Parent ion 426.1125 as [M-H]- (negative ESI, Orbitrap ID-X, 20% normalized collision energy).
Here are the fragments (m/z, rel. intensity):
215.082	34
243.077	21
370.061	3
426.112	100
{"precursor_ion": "C21H20N3O5S-", "fragments": "370.061 C18H14N2O5S-; 243.077 C13H11N2O3-; 215.082 C12H11N2O2-", "formula": "C21H21N3O5S", "rdbe": "13", "smiles": "COc1ccc(-c2c(C)noc2NC(C)=O)cc1S(=O)(=O)N1CCc2ccccc21", "name": "N-{4-[3-(2,3-DIHYDRO-1H-INDOLE-1-SULFONYL)-4-METHOXYPHENYL]-3-METHYL-1,2-OXAZOL-5-YL}ACETAMIDE"}
